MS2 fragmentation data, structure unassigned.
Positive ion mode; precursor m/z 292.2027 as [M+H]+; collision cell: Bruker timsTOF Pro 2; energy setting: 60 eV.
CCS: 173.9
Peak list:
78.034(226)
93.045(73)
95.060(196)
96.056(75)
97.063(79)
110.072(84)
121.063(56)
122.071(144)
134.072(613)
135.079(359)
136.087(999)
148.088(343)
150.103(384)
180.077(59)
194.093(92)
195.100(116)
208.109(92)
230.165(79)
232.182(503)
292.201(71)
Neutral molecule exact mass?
291.1947
Assign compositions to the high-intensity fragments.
232.182 C14H22N3+, 136.087 C7H10N3+, 134.072 C7H8N3+
Label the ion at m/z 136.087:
C7H10N3+
Elemental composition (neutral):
C16H25N3O2
What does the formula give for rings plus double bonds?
6
Which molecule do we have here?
methyl 3-(2-cyclohexylethyl)-5H,6H,7H,8H-[1,2,4]triazolo[4,3-a]pyridine-7-carboxylate
Putative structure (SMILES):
COC(=O)C1CCn2c(CCC3CCCCC3)nnc2C1
